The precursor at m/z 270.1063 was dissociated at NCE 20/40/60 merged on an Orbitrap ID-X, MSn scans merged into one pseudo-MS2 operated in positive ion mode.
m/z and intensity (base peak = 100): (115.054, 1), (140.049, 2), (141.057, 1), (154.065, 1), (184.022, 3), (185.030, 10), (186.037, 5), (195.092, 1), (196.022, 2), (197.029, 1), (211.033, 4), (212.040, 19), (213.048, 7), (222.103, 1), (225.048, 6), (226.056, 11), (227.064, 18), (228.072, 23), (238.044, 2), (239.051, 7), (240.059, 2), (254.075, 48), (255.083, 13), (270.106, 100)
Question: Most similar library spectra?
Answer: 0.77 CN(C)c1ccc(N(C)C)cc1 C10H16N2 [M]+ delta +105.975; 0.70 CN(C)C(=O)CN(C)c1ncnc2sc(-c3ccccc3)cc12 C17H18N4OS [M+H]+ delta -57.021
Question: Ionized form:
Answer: [M]+
Question: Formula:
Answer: C15H16N3S+
Question: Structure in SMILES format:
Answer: CNc1ccc2nc3ccc(=[N+](C)C)cc-3sc2c1
